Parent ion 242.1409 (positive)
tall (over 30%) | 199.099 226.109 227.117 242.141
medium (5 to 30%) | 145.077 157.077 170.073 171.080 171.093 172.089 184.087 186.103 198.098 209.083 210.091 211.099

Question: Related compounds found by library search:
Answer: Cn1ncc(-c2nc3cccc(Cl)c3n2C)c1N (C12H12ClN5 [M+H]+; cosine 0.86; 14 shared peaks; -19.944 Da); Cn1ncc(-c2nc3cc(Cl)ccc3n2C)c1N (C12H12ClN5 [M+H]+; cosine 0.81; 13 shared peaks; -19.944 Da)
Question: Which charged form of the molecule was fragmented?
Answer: [M+H]+
Question: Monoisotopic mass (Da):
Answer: 241.1327
Question: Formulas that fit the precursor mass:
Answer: C13H15N5 (+3.6 ppm), C8H21FN3O2P (-8.0 ppm), C9H21ClFN3O (-8.7 ppm), C12H19NO4 (+9.2 ppm); 8 CHNOPSFCl formulas within 10 ppm
Question: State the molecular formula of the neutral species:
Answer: C13H15N5
Question: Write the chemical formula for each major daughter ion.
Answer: 227.117 C12H13N5+; 226.109 C12H12N5+; 211.099 C12H11N4+; 210.091 C12H10N4+; 209.083 C12H9N4+
Question: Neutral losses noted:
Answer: CH3 (a methyl radical) to 227.117
Question: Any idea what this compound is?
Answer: 4-(1,7-dimethyl-1H-1,3-benzodiazol-2-yl)-1-methyl-1H-pyrazol-5-amine
Question: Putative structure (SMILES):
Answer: n1c(-c2cnn(C)c2N)n(C)c2c(C)cccc12
Question: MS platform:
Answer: Bruker timsTOF Pro 2
Question: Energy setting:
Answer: 40 eV
